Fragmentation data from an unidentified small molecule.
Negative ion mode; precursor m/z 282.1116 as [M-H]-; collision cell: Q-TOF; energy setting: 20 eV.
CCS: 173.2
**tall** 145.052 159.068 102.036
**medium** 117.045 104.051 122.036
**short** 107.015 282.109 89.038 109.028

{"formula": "C13H13N7O", "smiles": "Cn1cc(NC(=O)Cn2nnc(-c3ccccc3)n2)cn1"}
